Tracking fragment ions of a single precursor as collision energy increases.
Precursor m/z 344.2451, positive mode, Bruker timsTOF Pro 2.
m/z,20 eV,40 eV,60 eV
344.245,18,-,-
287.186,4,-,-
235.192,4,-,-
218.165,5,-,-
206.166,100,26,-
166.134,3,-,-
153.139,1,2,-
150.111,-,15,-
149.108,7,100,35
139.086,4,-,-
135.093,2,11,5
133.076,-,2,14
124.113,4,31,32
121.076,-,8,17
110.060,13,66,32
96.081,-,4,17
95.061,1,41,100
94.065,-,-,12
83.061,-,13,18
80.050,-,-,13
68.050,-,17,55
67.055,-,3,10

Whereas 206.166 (C12H20N3+) is the most intense fragment under gentle conditions, 95.061 (C5H7N2+) prevails under harsh ones.
{"adduct": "[M+H]+", "fragments": "206.166 C12H20N3+; 149.108 C9H13N2+; 135.093 C8H11N2+; 133.076 C8H9N2+; 124.113 C8H14N+; 121.076 C7H9N2+; 110.060 C6H8NO+; 96.081 C6H10N+", "formula": "C19H29N5O", "smiles": "Cc1noc(C)c1CNCC1CCCN(C2CC2)C1c1ccnn1C"}
